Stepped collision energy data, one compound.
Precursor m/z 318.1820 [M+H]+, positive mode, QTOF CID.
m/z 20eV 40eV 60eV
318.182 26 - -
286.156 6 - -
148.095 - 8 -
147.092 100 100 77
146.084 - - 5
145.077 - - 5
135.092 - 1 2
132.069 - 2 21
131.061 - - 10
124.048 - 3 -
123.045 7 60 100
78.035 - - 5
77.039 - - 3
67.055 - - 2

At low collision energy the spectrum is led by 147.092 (C9H11N2+); at high energy, 123.045 (C7H7O2+) takes over.
Q: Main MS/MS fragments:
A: 147.092 C9H11N2+, 132.069 C8H8N2+, 123.045 C7H7O2+
Q: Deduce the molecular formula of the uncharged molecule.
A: C17H23N3O3
Q: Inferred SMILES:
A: COC1CC(c2nc(C)c(C)[nH]2)N(C(=O)c2c(C)coc2C)C1
